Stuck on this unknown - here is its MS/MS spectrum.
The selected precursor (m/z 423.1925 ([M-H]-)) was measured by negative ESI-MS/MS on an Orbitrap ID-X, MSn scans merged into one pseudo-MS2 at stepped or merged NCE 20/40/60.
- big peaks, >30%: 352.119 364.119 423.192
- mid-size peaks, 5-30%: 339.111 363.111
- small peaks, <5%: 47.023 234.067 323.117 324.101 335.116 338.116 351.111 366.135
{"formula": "C25H24N6O", "smiles": "CN1CCN(c2ccc3nc(-c4ccc5nc(-c6ccc(O)cc6)[nH]c5c4)[nH]c3c2)CC1", "name": "Pibenzimol"}
